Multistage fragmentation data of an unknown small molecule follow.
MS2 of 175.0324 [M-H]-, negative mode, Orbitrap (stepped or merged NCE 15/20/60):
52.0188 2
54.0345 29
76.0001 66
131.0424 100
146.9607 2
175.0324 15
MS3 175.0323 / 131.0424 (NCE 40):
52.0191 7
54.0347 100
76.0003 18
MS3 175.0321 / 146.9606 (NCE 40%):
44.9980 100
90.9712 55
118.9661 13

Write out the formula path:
C6H5F2N2O2-, minus CO2 gives C5H5F2N2-
formula: C6H6F2N2O2
smiles: FC(F)c1cc(C(=O)O)n(C)n1
name: 3-(DIFLUOROMETHYL)-1-METHYL-1H-PYRAZOLE-5-CARBOXYLIC ACID
